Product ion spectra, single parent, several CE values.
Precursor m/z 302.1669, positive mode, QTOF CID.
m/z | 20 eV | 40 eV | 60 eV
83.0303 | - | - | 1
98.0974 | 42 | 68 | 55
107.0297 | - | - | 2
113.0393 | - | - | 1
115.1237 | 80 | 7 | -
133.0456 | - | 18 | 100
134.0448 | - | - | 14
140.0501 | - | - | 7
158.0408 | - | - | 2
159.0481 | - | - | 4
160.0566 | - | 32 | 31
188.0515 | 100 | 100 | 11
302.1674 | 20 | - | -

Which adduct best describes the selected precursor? [M+H]+
Which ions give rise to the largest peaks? 188.0515 C11H7FNO+; 160.0566 C10H7FN+; 115.1237 C6H15N2+; 98.0974 C6H12N+
Elemental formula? C17H20FN3O
Structure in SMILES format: c1[nH]cc(-c2ccc(F)cc2)c1C(=O)N1CCC(CN)CC1
